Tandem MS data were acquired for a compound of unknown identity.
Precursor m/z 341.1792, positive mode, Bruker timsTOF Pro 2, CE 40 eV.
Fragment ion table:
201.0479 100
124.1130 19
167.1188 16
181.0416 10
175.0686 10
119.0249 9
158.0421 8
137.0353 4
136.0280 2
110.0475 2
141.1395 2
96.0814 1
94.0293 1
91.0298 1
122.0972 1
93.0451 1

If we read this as [M+H]+, the neutral should be 341.1792 - 1.0073 = 340.1719 Da.
Formula: C16H22F2N4O2, +2.5 ppm, RDBE 7 (one of 41 candidates at 10 ppm).
With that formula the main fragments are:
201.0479 C8H7F2N2O2+, loss of C8H16N2
181.0416 C8H6FN2O2+, loss of C8H17FN2
175.0686 C7H9F2N2O+, loss of C9H14N2O
158.0421 C7H6F2NO+, loss of C9H17N3O
137.0353 C6H5N2O2+, loss of C10H18F2N2
124.1130 C8H14N+, loss of C8H9F2N3O2
Matched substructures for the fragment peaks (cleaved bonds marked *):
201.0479 *C(=O)Nc1cccc(OCC(F)F)n1
175.0686 *Nc1cccc(OCC(F)F)n1
158.0421 *c1cccc(OCC(F)F)n1
137.0353 *Oc1cccc(NC(*)=O)n1
So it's O=C(Nc1cccc(OCC(F)F)n1)NC1CCN(C2CC2)CC1, which fits C16H22F2N4O2.
